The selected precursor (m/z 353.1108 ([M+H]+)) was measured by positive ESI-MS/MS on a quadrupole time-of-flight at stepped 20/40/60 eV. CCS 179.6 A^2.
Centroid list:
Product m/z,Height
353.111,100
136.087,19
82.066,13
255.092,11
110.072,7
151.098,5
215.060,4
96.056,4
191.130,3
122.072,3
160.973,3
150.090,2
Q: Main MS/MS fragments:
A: 255.092 C10H15N4O2S+; 191.130 C10H15N4+; 151.098 C7H11N4+; 136.087 C7H10N3+; 122.072 C6H8N3+; 110.072 C5H8N3+; 96.056 C4H6N3+; 82.066 C5H8N+
Q: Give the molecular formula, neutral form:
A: C15H20N4O2S2
Q: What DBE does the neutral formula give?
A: 8
Q: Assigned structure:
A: Cc1csc(S(=O)(=O)N2CCC(c3nncn3C3CC3)CC2)c1
